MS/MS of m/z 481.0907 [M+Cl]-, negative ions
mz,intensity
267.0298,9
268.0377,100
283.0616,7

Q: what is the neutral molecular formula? C22H22O10
Ring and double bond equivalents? 12
Chemotaxonomic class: Flavonoids
Molecule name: Oroxylin 7-O-glucoside
Elucidated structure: COc1c(OC2OC(CO)C(O)C(O)C2O)cc2oc(-c3ccccc3)cc(=O)c2c1O
Which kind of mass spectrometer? Orbitrap ID-X
Which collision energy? NCE 60
